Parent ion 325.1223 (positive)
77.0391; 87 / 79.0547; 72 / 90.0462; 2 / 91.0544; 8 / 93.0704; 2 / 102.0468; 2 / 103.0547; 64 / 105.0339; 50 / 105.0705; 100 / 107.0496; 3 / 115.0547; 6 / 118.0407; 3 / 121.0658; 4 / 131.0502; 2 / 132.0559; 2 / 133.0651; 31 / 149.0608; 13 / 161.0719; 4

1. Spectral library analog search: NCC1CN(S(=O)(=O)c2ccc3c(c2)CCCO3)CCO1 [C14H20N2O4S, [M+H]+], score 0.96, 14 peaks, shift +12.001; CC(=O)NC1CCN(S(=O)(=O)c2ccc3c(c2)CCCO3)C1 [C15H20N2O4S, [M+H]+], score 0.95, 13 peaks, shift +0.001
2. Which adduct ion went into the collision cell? [M+H]+
3. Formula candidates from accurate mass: C15H20N2O4S (+2.0 ppm), C16H16N6S (-2.1 ppm), C10H21ClN6O2S (+4.6 ppm), C15H20F4OS (-6.4 ppm); 61 CHNOPSFCl formulas within 10 ppm
4. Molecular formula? C15H20N2O4S
5. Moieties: lactam; sulfonamide; benzene ring
6. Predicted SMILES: CC1NC(=O)CCC1NS(=O)(=O)c1ccc2c(c1)CCCO2
7. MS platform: Bruker timsTOF Pro 2
8. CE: 60 eV
